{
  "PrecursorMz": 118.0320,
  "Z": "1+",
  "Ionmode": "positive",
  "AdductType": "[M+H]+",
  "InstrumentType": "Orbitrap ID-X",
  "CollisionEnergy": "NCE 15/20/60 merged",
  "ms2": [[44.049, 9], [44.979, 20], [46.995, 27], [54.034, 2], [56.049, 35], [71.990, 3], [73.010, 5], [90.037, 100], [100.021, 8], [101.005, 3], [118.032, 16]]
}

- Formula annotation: C4H7NOS
- Output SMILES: NC1CCSC1=O
- Can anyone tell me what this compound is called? Homocysteine thiolactone
- Name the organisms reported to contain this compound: Homo sapiens
